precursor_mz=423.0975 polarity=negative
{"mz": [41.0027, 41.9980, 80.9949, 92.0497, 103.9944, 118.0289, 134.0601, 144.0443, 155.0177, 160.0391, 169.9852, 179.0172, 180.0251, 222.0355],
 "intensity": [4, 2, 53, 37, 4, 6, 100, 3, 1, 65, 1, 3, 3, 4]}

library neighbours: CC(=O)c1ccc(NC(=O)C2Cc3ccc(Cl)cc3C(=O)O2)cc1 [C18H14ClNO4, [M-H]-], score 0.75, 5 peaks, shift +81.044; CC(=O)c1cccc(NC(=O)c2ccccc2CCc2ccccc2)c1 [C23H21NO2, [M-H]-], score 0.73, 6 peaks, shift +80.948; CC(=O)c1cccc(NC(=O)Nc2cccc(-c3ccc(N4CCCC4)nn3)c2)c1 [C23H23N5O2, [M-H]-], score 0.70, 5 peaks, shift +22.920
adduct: [M-H]-
neutral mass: 424.1046
formula: C20H16F4N2O4
smiles: CC(=O)c1ccc(NC(=O)C(F)(F)C(F)(F)C(=O)Nc2ccc(C(C)=O)cc2)cc1
instrument: Orbitrap ID-X
collision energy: NCE 60%
